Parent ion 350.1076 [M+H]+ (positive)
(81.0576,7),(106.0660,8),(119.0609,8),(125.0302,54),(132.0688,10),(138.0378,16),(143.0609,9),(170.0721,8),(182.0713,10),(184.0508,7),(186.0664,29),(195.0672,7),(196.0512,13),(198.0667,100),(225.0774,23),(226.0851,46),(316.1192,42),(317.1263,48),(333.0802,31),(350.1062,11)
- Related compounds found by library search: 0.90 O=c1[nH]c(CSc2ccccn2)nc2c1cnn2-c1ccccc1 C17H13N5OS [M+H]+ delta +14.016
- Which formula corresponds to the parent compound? C18H15N5OS
- Identify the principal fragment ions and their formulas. 333.0802 C18H13N4OS+; 226.0851 C12H10N4O+; 225.0774 C12H9N4O+; 196.0512 C11H6N3O+; 195.0672 C11H7N4+; 138.0378 C7H8NS+; 125.0302 C6H7NS+
- Elucidated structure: c1(=O)[nH]c(CSc2ccc(C)cn2)nc2c1cnn2-c1ccccc1
- Name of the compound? 6-{[(5-methylpyridin-2-yl)sulfanyl]methyl}-1-phenyl-1H,4H,5H-pyrazolo[3,4-d]pyrimidin-4-one
- Instrument: Bruker timsTOF Pro 2
- Collision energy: 40 eV
- CCS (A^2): 174.3
